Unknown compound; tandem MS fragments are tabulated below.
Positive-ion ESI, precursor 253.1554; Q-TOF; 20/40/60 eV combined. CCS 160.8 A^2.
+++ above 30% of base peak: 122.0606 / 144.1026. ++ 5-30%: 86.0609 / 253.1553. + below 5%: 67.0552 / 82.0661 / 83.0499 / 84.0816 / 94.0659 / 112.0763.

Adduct [M+H]+ -> M = 253.1554 - 1.0073 = 252.1481 Da
Mass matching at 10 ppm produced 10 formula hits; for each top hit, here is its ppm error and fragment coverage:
C10H21FN2O4 -1.6 ppm, 64%
C13H20N2O3 +2.9 ppm, 92%
C11H17FN6 -6.9 ppm, 1%
C7H21N6O2P +7.0 ppm, 68%
C13H20F4 -7.9 ppm, 0%
Best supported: C13H20N2O3, mass error +2.9 ppm, RDBE 5.
Product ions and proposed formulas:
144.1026 C7H14NO2+, loss of C6H7NO
122.0606 C7H8NO+, loss of C6H13NO2
112.0763 C6H10NO+, loss of C7H11NO2
86.0609 C4H8NO+, loss of C9H13NO2
Correct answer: C1CC1c1cnc(CN2CC(OC)CC2CO)o1 with formula C13H20N2O3
